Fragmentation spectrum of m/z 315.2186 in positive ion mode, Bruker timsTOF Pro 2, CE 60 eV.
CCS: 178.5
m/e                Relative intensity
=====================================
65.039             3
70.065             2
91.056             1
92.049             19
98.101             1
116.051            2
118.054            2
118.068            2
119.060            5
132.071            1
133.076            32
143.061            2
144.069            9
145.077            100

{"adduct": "[M+H]+", "formula": "C18H26N4O", "smiles": "C1CC(NCc2cnc3cc(C)ccn23)C(C)CN1C(=O)CC"}
